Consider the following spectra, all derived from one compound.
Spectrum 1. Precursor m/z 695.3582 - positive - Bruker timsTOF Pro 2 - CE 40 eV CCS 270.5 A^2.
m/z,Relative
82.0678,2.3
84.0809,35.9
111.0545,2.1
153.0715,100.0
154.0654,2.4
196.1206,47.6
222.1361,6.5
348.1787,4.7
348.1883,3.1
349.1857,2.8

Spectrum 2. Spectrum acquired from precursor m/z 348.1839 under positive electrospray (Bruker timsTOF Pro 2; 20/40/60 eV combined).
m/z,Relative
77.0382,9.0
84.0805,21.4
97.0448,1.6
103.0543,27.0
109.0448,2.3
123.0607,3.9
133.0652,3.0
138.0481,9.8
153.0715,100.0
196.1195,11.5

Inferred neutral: 347.1755 from 695.3582 as [2M+H]+; 347.1766 from 348.1839 as [M+H]+
FORMULA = C17H22FN5O2
FRAGMENTS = from the [2M+H]+ precursor, 153.0715 C9H10FO+, 84.0809 C5H10N+
SMILES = COc1cccc(F)c1C(C)NC(=O)c1cn(C2CCNCC2)nn1
NAME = N-[1-(2-fluoro-6-methoxyphenyl)ethyl]-1-(piperidin-4-yl)-1H-1,2,3-triazole-4-carboxamide
